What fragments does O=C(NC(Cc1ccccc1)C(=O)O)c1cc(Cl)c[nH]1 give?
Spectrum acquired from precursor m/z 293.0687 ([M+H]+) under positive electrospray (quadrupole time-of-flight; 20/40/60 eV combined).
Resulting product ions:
strong (>30%): 120.081
medium (5-30%): 166.087 103.055 127.990 99.995
weak (<5%): 77.039 93.070
Collision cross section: 160.9
